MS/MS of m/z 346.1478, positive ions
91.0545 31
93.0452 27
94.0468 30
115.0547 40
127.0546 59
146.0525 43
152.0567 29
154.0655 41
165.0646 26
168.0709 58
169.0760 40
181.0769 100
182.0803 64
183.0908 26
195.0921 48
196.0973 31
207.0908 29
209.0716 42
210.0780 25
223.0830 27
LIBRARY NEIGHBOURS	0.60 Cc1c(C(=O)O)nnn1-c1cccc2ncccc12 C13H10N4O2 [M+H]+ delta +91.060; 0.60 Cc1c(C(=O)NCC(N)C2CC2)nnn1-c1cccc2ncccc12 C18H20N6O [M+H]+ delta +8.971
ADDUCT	[M+H]+
FORMULA	C17H17F2N5O
FRAGMENTS	154.0655 C11H8N+, 127.0546 C10H7+, 115.0547 C9H7+, 94.0468 C3H6F2N+, 91.0545 C7H7+
SMILES	CN(C(=O)c1ccn2nnnc2c1)C(CCc1ccccc1)C(F)F
INSTRUMENT	Bruker timsTOF Pro 2
COLLISION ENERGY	60 eV
CCS	172.5
